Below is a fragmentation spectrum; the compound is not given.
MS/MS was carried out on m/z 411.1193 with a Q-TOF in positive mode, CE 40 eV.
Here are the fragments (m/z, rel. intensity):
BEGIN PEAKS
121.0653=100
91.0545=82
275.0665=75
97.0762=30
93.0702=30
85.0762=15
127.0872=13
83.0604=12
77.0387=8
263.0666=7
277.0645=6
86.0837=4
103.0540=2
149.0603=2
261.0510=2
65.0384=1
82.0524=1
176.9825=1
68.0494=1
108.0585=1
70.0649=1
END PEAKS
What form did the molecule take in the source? [M+H]+
Which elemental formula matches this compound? C19H20F2N2O4S
Q: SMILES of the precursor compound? Cc1cccc(OCC(=O)N2CCN(S(=O)(=O)c3ccc(F)c(F)c3)CC2)c1
